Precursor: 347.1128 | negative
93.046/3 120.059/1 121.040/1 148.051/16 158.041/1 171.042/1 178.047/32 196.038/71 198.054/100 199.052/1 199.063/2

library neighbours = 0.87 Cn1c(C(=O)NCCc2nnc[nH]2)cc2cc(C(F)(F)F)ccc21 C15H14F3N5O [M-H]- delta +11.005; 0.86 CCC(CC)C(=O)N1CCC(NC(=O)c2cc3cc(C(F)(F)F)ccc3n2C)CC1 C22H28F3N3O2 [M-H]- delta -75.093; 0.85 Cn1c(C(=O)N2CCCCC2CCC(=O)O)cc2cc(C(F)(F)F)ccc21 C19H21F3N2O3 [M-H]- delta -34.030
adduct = [M-H]-
candidate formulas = C17H15F3N4O (+0.8 ppm), C16H26Cl2N2S (+2.0 ppm), C15H20F3N2O2P (-3.9 ppm), C12H16N10OS (-8.2 ppm); 91 CHNOPSFCl formulas within 10 ppm
formula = C17H15F3N4O
precursor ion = C17H14F3N4O-
rdbe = 11
smiles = Cc1nccc(CNC(=O)c2cc3cc(C(F)(F)F)ccc3n2C)n1
instrument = Bruker timsTOF Pro 2
collision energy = 40 eV
ccs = 183.5
